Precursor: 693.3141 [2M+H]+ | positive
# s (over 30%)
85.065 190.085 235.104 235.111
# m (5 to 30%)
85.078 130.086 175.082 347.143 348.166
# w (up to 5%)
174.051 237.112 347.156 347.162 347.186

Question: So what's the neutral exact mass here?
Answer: 346.1529
Question: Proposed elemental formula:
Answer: C18H22N2O5
Question: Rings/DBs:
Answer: 9
Question: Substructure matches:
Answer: ester, amide, lactam, methoxy, benzene ring
Question: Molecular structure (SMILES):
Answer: COC(=O)c1ccc2c(c1)CCC(NC(=O)C1CCCCO1)C(=O)N2
Question: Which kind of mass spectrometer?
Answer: Bruker timsTOF Pro 2
Question: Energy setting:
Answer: 60 eV
Question: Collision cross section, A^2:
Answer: 258.3
